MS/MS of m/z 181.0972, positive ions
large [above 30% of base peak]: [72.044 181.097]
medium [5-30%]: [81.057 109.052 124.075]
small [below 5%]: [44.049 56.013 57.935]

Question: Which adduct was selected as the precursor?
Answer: [M]+
Question: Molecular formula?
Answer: C9H13N2O2+
Question: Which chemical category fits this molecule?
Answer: Pyridines and derivatives / Methylpyridines
Question: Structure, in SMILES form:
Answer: CN(C)C(=O)Oc1ccc[n+](C)c1
Question: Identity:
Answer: pyridostigmine
Question: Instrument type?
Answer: Orbitrap ID-X
Question: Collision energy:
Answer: NCE 20/30/60 merged
